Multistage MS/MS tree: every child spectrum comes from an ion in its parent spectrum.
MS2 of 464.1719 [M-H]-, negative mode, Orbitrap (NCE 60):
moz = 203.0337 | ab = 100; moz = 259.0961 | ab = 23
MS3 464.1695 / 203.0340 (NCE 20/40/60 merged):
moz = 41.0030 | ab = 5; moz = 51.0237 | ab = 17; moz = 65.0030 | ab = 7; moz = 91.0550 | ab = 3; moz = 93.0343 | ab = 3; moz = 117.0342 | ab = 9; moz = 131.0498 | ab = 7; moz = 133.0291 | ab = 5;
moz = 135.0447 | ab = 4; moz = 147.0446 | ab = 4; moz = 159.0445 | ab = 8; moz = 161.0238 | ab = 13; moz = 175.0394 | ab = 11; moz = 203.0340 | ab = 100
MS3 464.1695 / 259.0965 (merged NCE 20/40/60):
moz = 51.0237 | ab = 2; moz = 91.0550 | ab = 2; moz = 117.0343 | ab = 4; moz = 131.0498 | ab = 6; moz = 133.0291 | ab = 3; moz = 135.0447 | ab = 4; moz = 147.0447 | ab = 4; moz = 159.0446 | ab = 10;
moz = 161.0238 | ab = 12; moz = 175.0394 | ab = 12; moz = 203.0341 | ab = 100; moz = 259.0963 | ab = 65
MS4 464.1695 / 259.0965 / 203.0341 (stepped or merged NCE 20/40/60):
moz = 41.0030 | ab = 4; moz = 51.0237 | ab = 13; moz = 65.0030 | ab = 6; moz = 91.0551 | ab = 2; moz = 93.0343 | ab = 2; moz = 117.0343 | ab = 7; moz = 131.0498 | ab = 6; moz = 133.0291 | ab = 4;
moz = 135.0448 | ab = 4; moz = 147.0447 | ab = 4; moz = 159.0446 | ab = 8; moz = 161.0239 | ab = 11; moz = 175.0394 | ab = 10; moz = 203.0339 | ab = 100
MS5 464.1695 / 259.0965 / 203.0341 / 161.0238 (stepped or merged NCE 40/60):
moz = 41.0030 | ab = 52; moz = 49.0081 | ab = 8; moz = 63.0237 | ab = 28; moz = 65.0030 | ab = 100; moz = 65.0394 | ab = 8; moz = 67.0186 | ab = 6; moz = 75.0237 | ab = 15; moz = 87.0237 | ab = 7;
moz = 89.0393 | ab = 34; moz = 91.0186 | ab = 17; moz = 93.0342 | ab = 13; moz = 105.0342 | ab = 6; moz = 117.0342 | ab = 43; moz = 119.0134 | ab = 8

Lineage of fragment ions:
C26H26NO7-, minus C15H19NO3 gives C11H7O4-
C26H26NO7-, minus C11H11NO3 gives C15H15O4-, minus C4H8 gives C11H7O4-, minus C2H2O gives C9H5O3-
Formula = C26H27NO7
Smiles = O=c1cc(C)c2c(OCC(=O)NC(Cc3ccccc3)C(=O)O)cc3c(c2o1)CCC(C)(C)O3
